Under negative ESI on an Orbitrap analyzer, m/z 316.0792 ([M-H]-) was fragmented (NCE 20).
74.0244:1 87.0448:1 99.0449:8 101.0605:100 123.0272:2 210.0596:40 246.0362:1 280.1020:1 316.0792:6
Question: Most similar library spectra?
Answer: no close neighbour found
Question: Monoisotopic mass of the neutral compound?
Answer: 317.0852
Question: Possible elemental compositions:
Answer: C10H21FNO5PS (+0.8 ppm), C12H14ClF2N5O (+3.1 ppm), C14H20ClNO3S (+3.9 ppm); 31 CHNOPSFCl formulas within 5 ppm
Question: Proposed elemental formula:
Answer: C14H20ClNO3S
Question: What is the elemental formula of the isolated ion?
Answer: C14H19ClNO3S-
Question: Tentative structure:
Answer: O=C(NCCCCc1ccc(Cl)s1)C(O)C1(O)CCC1
